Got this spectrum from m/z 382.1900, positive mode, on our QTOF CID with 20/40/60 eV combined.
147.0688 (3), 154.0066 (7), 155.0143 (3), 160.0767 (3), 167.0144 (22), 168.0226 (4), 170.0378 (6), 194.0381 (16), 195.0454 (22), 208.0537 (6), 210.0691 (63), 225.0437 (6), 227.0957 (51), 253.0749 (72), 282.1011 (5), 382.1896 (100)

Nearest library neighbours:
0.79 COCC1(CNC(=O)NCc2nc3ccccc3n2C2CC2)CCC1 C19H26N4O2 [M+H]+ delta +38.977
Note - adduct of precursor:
[M+H]+
Proposed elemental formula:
C19H28ClN3O3
Top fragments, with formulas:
253.0749 C12H14ClN2O2+, 227.0957 C11H16ClN2O+, 210.0691 C11H13ClNO+
What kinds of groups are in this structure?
methoxy; aniline nitrogen; urea; benzene ring; pyrrolidine; aryl chloride
Structural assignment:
COc1ccc(Cl)cc1N1CCC(NC(=O)NCC2CCOC2(C)C)C1
